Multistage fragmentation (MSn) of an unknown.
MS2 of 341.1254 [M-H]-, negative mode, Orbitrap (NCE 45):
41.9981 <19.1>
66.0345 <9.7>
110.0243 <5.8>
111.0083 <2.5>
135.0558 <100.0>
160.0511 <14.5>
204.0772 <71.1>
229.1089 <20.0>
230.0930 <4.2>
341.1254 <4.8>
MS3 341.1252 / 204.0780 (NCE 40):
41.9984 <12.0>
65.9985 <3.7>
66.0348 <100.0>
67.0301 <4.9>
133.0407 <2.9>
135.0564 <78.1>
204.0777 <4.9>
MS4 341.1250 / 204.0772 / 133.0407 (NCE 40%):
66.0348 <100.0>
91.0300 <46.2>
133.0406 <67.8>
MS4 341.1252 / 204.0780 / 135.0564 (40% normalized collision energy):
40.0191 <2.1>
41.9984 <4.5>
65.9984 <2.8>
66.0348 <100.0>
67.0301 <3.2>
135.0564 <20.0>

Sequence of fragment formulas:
C17H17N4O4-, minus C7H7NO2 gives C10H10N3O2-, minus C3H5NO gives C7H5N2O-
C17H17N4O4-, minus C7H7NO2 gives C10H10N3O2-, minus C3H3NO gives C7H7N2O-
What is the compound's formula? C17H18N4O4. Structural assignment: O=C(c1ccoc1)N1CCN(C(=O)c2cc(=O)[nH]c(C3CC3)n2)CC1.
